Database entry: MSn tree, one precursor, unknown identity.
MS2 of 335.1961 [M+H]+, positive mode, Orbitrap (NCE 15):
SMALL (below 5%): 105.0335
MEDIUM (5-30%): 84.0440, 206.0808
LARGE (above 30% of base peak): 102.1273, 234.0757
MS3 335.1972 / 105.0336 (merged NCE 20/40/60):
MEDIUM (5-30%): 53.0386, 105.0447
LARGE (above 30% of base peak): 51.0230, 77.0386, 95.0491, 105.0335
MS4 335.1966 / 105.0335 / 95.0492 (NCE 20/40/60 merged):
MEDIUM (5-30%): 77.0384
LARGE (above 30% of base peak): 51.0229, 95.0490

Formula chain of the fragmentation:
C18H27N2O4+, minus C11H22N2O3 gives C7H5O+
Formula: C18H26N2O4
Smiles: CCCN(CCC)C(=O)C(CCC(=O)O)NC(=O)c1ccccc1
Name: proglumide
